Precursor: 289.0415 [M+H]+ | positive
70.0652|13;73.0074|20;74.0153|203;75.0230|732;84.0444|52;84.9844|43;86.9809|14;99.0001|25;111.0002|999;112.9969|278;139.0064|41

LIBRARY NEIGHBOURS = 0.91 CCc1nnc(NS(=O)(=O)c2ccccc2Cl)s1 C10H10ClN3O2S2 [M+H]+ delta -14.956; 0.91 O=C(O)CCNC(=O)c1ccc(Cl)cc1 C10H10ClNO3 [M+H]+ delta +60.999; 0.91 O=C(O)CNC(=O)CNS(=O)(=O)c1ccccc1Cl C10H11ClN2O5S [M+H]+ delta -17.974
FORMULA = C11H13ClN2O3S
PRECURSOR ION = C11H14ClN2O3S+
FRAGMENTS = 111.0002 C6H4Cl+; 84.0444 C4H6NO+; 75.0230 C6H3+; 74.0153 C6H2+
RDBE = 6
SMILES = O=C1CCC(CNS(=O)(=O)c2ccccc2Cl)N1
INSTRUMENT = Bruker timsTOF Pro 2
COLLISION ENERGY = 60 eV
CCS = 160.7
